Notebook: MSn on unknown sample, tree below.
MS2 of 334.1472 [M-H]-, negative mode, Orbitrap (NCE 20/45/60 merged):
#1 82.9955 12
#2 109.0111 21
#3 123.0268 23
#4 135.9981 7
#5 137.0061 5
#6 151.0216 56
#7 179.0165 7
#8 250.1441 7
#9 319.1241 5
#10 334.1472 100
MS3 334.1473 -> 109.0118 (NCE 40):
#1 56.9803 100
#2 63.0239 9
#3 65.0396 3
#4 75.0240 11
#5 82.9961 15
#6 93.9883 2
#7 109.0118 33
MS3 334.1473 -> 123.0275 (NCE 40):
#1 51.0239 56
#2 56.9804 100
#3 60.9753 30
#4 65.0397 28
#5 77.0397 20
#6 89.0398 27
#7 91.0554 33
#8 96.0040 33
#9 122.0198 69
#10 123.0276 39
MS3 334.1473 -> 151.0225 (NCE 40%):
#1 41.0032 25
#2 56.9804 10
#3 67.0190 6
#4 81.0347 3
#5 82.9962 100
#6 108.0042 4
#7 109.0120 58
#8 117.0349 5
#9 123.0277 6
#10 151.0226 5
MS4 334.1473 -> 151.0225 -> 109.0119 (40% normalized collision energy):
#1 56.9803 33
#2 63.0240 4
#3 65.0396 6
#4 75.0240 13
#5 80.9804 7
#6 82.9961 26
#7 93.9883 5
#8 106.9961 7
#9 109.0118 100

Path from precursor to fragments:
C18H24NO3S- -(C12H19NO3)-> C6H5S-
C18H24NO3S- -(C11H17NO3)-> C7H7S-
C18H24NO3S- -(C10H17NO2)-> C8H7OS- -(C2H2O)-> C6H5S-
Identify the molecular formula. C18H25NO3S
Candidate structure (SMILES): CCCCC(CC)CN1C(=O)C(O)=C(C(C)=O)C1c1cccs1
